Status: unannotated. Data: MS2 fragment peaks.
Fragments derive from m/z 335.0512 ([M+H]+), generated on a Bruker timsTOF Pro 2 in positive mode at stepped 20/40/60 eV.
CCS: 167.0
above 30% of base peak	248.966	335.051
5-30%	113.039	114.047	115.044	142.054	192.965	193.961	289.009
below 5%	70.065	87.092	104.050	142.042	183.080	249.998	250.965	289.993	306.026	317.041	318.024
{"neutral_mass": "334.0429", "formula": "C14H15BrN4O", "rdbe": "9", "smiles": "NC1CCN(C(=O)c2[nH]nc(-c3ccccc3)c2Br)C1"}
